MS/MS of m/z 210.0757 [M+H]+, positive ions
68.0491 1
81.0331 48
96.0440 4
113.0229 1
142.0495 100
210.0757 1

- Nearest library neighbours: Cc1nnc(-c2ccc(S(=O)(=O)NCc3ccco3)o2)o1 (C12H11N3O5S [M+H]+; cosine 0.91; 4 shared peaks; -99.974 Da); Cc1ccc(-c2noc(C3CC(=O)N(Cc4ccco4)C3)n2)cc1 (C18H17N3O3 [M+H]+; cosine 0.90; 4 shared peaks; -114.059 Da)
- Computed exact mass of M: 209.0688
- Formulas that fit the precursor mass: C8H13F2NOS (-0.8 ppm), C10H11NO4 (-1.8 ppm), C5H12ClN5O2 (+2.3 ppm), C11H12FNS (+4.7 ppm)
- Assigned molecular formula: C10H11NO4
- Fragment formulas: 142.0495 C6H8NO3+; 96.0440 C5H6NO+; 81.0331 C5H5O+
- Give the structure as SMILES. O=C(O)C1CC(=O)N(Cc2ccco2)C1
- Instrument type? Orbitrap ID-X
- Energy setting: 20% (normalized)
